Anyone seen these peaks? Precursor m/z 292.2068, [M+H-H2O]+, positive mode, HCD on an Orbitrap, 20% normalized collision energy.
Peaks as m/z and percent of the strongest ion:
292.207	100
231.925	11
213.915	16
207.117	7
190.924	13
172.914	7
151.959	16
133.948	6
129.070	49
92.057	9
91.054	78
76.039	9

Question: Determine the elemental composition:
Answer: C21H27NO
Question: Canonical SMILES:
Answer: OC(CCCN1CCCCC1)(c1ccccc1)c1ccccc1
Question: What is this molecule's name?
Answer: Diphenidol
